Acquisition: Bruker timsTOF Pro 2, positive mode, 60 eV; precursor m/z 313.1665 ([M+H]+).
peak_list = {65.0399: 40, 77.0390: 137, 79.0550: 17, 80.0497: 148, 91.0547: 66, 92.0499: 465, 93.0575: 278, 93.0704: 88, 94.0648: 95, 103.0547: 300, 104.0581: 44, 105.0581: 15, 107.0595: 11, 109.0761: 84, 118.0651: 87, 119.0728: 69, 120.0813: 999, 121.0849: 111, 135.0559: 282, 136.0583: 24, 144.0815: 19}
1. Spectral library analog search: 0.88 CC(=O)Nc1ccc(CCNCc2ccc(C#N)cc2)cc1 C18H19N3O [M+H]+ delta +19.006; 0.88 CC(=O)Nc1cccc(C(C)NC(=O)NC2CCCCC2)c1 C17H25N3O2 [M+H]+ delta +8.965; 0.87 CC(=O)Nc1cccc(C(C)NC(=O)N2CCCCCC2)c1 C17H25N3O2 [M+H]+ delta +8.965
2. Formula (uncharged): C17H20N4O2
3. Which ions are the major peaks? 135.0559 C7H7N2O+, 120.0813 C8H10N+, 118.0651 C8H8N+, 103.0547 C8H7+, 93.0575 C6H7N+, 92.0499 C6H6N+, 80.0497 C5H6N+, 77.0390 C6H5+
4. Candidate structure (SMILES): CC(=O)Nc1cccc(C(C)NC(=O)NCc2cccnc2)c1
5. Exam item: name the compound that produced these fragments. N-{3-[1-({[(pyridin-3-yl)methyl]carbamoyl}amino)ethyl]phenyl}acetamide
